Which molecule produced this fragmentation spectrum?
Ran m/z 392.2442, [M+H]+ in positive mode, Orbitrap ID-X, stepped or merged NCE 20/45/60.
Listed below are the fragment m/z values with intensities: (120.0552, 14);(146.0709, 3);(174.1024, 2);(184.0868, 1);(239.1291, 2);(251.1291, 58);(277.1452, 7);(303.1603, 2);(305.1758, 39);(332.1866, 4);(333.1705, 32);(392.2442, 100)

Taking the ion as [M+H]+, the neutral mass is 392.2442 - 1.0073 = 391.2369 Da.
17 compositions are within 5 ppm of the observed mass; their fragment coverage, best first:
C23H29N5O -0.7 ppm, 100%
C19H34FNO6 -0.2 ppm, 87%
C20H38FNOS2 -2.5 ppm, 68%
C18H29F4N5 +2.6 ppm, 55%
C15H33N7O3S +0.9 ppm, 51%
The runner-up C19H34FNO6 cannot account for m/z 120.0552, which C23H29N5O explains as C6H6N3+.
C23H29N5O accounts for the largest share of fragment intensity and is selected (-0.7 ppm, RDBE 12).
Sub-formulas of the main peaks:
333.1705 C20H21N4O+, loss of C3H9N
305.1758 C19H21N4+, loss of C4H9NO
277.1452 C17H17N4+, loss of C6H13NO
251.1291 C15H15N4+, loss of C8H15NO
120.0552 C6H6N3+, loss of C17H24N2O
Candidate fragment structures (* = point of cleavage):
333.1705 *C(=O)C1CCN(c2nccn3nc(-c4ccc(C)cc4C)cc23)CC1
305.1758 *C1CCN(c2nccn3nc(-c4ccc(C)cc4C)cc23)CC1
120.0552 *c1cc2c(*)nccn2n1
The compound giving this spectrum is 1-[2-(2,4-DIMETHYLPHENYL)PYRAZOLO[1,5-A]PYRAZIN-4-YL]-N-(PROPAN-2-YL)PIPERIDINE-4-CARBOXAMIDE, C23H29N5O, SMILES Cc1ccc(-c2cc3c(N4CCC(C(=O)NC(C)C)CC4)nccn3n2)c(C)c1.
